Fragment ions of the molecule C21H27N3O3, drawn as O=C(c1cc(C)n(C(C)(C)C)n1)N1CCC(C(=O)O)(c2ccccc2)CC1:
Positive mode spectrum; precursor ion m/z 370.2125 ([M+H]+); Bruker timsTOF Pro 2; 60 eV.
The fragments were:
[109.0399,100] C5H5N2O+; [128.0627,11] C10H8+; [143.0862,5] C11H11+; [160.1125,6] C11H14N+
